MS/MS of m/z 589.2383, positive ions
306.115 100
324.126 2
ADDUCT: [2M+Na]+
FORMULA: C14H21NO3S
FRAGMENTS: 306.115 C14H21NNaO3S+
INSTRUMENT: Bruker timsTOF Pro 2
COLLISION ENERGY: 20/40/60 eV combined
CCS: 248.5
